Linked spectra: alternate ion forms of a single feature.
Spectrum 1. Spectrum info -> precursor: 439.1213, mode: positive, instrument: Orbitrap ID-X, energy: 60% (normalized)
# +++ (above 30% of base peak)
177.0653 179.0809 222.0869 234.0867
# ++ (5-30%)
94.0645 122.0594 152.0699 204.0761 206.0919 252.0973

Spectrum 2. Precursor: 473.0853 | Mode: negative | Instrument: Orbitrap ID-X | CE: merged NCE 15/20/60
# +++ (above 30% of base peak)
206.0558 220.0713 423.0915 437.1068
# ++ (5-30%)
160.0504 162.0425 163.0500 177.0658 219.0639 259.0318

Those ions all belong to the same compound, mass 438.1140 from 439.1213 as [M+H]+, 438.1159 from 473.0853 as [M+Cl]-.
Question: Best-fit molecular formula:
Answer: C19H17F3N4O5
Question: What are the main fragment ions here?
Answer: from the [M+Cl]- precursor, 437.1068 C19H16F3N4O5-, 423.0915 C18H14F3N4O5-
Question: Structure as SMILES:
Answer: COc1c(C)cnc2c1c(=O)n(CC(=O)Nc1ccc(OC(F)(F)F)cc1)c(=O)n2C
